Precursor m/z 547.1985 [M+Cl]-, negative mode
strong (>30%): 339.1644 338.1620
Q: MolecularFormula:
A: C29H31F3N2O3
Q: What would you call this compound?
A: Almorexant
Q: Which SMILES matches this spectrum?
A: CNC(=O)C(c1ccccc1)N1CCc2cc(OC)c(OC)cc2C1CCc1ccc(C(F)(F)F)cc1
Q: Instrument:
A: Orbitrap ID-X
Q: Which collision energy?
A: 60% (normalized)
